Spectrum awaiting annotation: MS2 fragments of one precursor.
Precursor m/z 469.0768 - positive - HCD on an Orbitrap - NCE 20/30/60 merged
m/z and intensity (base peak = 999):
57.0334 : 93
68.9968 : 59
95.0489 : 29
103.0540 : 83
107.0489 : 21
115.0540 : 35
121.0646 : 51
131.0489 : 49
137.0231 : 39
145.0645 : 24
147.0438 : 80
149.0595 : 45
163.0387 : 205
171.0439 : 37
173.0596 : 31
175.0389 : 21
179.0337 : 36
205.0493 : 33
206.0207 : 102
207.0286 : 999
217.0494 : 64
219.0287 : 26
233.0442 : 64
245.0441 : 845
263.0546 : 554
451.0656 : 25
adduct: [M+H]+
neutral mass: 468.0693
precursor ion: C23H17O11+
fragments: 263.0546 C13H11O6+; 245.0441 C13H9O5+; 207.0286 C10H7O5+; 206.0207 C10H6O5+; 163.0387 C9H7O3+
formula: C23H16O11
rdbe: 16
class: 1-benzopyrans
groups: carboxylic acid, alcohol, benzene ring
smiles: O=C(O)c1cc(=O)c2c(OCC(O)COc3cccc4oc(C(=O)O)cc(=O)c34)cccc2o1
name: cromolyn
